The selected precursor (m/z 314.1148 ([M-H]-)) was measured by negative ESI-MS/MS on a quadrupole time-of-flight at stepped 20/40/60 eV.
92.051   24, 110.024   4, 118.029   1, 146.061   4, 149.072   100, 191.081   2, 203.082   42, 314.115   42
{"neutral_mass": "315.1219", "candidate_formulas": "C16H17N3O4 (+0.5 ppm), C14H22FN3S2 (-5.8 ppm), C10H22ClN3O6 (+7.5 ppm), C13H27Cl2NOS (+9.6 ppm); 44 CHNOPSFCl formulas within 10 ppm", "formula": "C16H17N3O4", "smiles": "c1ccc(C(=O)NCCC(=O)Nc2cccc(C(=O)NC)c2)o1", "name": "3-{3-[(furan-2-yl)formamido]propanamido}-N-methylbenzamide"}
